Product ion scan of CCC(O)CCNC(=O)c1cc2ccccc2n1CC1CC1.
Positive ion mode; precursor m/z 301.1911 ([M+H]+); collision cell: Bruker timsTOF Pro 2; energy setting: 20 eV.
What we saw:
Big peaks (over 30%): 172.1127,198.0918,301.1911
Mid-size peaks (5 to 30%): 130.0659,144.0452,156.0813,170.0970,229.1338,247.1447,283.1798
Small peaks (up to 5%): 86.0964,118.0656,259.1451
